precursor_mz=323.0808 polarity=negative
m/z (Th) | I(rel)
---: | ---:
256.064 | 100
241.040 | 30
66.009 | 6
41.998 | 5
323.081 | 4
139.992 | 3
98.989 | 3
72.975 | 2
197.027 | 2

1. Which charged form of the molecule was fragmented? [M-H]-
2. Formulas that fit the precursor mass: C10H14F2N4O6 (-0.2 ppm), C12H20O8S (+0.6 ppm), C13H16N4O4S (-3.5 ppm); 36 CHNOPSFCl formulas within 5 ppm
3. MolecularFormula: C13H16N4O4S
4. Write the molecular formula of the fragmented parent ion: C13H15N4O4S-
5. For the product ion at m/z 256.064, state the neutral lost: C2HN3
6. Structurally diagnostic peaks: 41.998 = cyanate
7. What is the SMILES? COc1cc(NC(=O)CSc2cn[nH]n2)cc(OC)c1OC
8. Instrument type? Orbitrap ID-X
9. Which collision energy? NCE 30
